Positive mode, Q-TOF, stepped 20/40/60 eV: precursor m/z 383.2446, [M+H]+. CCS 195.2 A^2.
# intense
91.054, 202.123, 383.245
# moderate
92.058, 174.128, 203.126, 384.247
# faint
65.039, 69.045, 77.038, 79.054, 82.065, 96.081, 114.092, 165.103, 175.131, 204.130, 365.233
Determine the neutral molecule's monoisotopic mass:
382.2369
Formulas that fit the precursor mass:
C22H30N4O2 (+1.2 ppm), C17H30F4N4O (+4.6 ppm), C11H30N10O5 (-7.2 ppm); 42 CHNOPSFCl formulas within 10 ppm
Q: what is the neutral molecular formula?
C22H30N4O2
Determine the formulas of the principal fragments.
202.123 C13H16NO+, 174.128 C12H16N+, 91.054 C7H7+
Proposed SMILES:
O=C(NC1CC(Cn2cccn2)CC1O)C1CCN(Cc2ccccc2)CC1
